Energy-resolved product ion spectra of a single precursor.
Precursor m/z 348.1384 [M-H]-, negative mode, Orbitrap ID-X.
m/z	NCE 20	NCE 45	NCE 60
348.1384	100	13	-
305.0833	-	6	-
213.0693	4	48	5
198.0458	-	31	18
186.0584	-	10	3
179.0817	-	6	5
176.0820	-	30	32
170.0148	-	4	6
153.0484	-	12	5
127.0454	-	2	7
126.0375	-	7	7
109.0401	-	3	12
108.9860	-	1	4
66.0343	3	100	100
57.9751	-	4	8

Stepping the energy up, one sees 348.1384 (C17H22N3O3S-) lose its lead to 66.0343 (C4H4N-).
- Fragment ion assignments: 213.0693 C9H13N2O2S-; 198.0458 C8H10N2O2S-; 153.0484 C7H9N2S-; 66.0343 C4H4N-
- Write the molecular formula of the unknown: C17H23N3O3S
- Molecular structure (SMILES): COC(=O)c1nc(NC(=O)CCCn2cccc2)sc1CC(C)C
- Can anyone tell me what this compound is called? methyl 5-isobutyl-2-{[4-(1H-pyrrol-1-yl)butanoyl]amino}-1,3-thiazole-4-carboxylate
